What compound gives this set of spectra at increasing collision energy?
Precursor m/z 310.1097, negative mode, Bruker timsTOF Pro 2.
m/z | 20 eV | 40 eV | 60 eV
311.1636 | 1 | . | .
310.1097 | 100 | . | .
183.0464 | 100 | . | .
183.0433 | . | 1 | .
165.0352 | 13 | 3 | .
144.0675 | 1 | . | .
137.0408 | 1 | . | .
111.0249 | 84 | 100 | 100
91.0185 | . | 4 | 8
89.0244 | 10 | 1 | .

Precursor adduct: [M-H]-. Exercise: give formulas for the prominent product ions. 165.0352 C9H6FO2-; 111.0249 C6H4FO-. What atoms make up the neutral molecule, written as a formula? C15H18FNO5. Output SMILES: CC(Oc1cccc(F)c1)C(=O)N1CCOC(CC(=O)O)C1.
